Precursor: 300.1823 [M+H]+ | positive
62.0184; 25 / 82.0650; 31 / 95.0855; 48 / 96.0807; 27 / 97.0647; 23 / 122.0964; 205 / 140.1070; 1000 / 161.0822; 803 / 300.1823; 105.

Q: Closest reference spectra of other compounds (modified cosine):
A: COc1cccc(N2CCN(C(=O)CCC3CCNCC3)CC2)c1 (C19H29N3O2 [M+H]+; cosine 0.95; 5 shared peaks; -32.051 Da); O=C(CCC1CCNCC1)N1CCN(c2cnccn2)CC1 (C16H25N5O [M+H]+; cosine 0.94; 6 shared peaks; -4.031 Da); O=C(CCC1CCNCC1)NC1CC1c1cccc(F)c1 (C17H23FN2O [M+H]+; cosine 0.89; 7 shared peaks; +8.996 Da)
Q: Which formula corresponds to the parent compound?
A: C16H21N5O
Q: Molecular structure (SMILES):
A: O=C(CCC1CCNCC1)Nc1ccc(-c2ncn[nH]2)cc1
Q: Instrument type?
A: Orbitrap ID-X
Q: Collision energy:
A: 30% (normalized)
